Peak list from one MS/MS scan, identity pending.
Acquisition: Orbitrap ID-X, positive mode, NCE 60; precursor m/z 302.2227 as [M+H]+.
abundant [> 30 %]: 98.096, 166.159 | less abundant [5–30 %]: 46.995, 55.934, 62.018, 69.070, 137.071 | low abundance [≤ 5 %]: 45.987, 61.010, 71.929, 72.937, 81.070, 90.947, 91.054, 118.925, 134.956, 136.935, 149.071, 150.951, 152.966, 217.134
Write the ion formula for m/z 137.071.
C7H9N2O+
Fragment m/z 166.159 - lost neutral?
C7H8N2O
Elemental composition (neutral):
C18H27N3O
Which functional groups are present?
tertiary amine, piperidine
Structure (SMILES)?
C1CN(C2CCCC2)CCC1Cn1nc(C2CC2)ccc1=O
Putative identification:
2-[(1-cyclopentylpiperidin-4-yl)methyl]-6-cyclopropyl-2,3-dihydropyridazin-3-one
